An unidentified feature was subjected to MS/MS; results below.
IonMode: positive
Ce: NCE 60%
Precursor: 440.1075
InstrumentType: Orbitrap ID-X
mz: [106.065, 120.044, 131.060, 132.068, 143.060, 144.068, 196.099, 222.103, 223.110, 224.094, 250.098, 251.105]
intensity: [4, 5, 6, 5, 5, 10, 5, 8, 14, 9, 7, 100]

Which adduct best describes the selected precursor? [M+H]+. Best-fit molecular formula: C22H18FN3O4S. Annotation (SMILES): COc1ccc(S(=O)(=O)Nc2ccc(-n3c(C)nc4ccccc4c3=O)cc2)cc1F.
